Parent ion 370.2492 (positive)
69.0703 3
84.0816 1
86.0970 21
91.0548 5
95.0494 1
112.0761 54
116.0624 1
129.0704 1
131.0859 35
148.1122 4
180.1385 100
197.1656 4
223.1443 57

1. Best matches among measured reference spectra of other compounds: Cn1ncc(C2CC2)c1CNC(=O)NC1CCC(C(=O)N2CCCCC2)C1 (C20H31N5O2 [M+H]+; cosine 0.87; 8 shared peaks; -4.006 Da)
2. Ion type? [M+H]+
3. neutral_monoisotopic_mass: 369.2416
4. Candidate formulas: C22H31N3O2 (+0.8 ppm), C20H36NO3P (-3.7 ppm), C20H30F3N3 (+7.4 ppm); 30 CHNOPSFCl formulas within 10 ppm
5. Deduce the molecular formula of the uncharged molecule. C22H31N3O2
6. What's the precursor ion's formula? C22H32N3O2+
7. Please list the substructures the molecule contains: amide, urea, benzene ring, piperidine
8. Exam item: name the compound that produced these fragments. 3-[(1RS,2RS)-2-phenylcyclobutyl]-1-[(1S,3R)-3-(piperidine-1-carbonyl)cyclopentyl]urea
9. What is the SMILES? O=C(NC1CCC(C(=O)N2CCCCC2)C1)NC1CCC1c1ccccc1
10. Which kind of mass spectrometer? Bruker timsTOF Pro 2
11. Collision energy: 40 eV
12. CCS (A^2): 194.9
